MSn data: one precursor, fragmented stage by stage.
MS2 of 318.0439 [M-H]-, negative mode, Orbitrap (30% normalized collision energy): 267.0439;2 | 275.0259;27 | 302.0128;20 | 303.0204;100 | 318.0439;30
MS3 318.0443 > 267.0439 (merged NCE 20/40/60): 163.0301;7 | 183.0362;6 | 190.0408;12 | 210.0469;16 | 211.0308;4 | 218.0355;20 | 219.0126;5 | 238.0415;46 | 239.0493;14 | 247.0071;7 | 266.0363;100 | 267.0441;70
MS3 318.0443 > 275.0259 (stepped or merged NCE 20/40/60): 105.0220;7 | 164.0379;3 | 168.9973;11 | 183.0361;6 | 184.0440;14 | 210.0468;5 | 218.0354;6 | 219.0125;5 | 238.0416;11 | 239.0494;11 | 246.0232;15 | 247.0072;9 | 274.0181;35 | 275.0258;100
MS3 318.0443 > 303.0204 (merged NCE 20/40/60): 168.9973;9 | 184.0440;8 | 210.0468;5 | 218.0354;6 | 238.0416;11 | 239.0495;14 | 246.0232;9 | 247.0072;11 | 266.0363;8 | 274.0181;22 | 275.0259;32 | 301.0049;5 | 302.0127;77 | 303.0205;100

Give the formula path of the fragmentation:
C15H10ClFN3O2- -(CH4Cl)-> C14H6FN3O2-
C15H10ClFN3O2- -(C2H3O)-> C13H7ClFN3O-
C15H10ClFN3O2- -(CH3)-> C14H7ClFN3O2-
Write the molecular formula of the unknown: C15H11ClFN3O2
What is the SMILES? COc1cc2ncnc(Nc3ccc(F)c(Cl)c3)c2cc1O
